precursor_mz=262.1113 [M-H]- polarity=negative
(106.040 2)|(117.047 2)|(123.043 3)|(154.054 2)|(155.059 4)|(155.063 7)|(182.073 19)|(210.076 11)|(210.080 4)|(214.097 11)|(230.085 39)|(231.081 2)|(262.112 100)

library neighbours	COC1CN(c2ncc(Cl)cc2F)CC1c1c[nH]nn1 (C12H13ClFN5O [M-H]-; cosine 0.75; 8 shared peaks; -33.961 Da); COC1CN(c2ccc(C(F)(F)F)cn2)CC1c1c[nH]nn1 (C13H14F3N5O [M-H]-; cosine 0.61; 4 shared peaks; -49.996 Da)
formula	C12H14FN5O
smiles	COC1CN(c2ncccc2F)CC1c1c[nH]nn1
name	3-fluoro-2-[(3S,4S)-3-methoxy-4-(1H-1,2,3-triazol-4-yl)pyrrolidin-1-yl]pyridine
instrument	Bruker timsTOF Pro 2
collision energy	20 eV
ccs	163.0
